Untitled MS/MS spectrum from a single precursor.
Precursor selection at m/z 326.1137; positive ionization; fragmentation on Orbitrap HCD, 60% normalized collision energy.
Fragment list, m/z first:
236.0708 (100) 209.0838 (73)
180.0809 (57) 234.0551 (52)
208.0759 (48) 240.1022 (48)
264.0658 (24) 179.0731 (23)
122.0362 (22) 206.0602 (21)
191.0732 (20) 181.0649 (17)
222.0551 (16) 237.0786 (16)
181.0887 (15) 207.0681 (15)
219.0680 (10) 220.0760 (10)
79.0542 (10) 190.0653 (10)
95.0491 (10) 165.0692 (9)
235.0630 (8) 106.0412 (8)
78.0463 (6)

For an [M+H]+ ion, the uncharged species has mass 326.1137 - 1.0073 = 325.1064 Da.
27 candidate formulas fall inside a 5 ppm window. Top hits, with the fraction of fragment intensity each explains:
C9H17ClFN7O3 -0.4 ppm, 63%
C17H15N3O4 +0.5 ppm, 99%
C9H16F5N3O4 +1.0 ppm, 60%
C12H16ClN7O2 +3.1 ppm, 70%
C11H16N7O3P +3.7 ppm, 95%
We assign C17H15N3O4, which fits the MS/MS peaks best (+0.5 ppm; RDBE = 12).
Assign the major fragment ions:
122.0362 C7H6O2+, loss of C10H10N3O2
106.0412 C7H6O+, loss of C10H10N3O3
95.0491 C6H7O+, loss of C11H9N3O3
79.0542 C6H7+, loss of C11H9N3O4
78.0463 C6H6+, loss of C11H10N3O4
Identification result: 1-(3,4-dimethoxyphenyl)-5-phenyl-1H-1,2,3-triazole-4-carboxylic acid (C17H15N3O4) with SMILES c1cc(-n2nnc(C(=O)O)c2-c2ccccc2)cc(OC)c1OC.
